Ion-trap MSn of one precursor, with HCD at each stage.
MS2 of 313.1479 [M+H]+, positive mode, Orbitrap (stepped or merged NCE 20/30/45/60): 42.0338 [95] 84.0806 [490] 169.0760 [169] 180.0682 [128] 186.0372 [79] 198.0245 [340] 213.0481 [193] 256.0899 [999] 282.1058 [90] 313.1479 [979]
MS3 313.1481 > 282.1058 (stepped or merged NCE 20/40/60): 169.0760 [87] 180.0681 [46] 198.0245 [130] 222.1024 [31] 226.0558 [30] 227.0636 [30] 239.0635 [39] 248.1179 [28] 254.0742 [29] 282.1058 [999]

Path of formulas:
C17H21N4S+ -(CH5N)-> C16H16N3S+
formula	C17H20N4S
smiles	c1c(C)sc2c1C(N1CCN(C)CC1)=Nc1ccccc1N2
name	olanzapine
